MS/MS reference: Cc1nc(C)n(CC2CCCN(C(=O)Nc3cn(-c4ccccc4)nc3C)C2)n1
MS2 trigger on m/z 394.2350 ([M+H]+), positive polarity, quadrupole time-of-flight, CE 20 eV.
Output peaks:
(98.097, 42)
(195.161, 999)
(200.083, 554)
(221.140, 678)
(297.172, 181)
(394.236, 735)
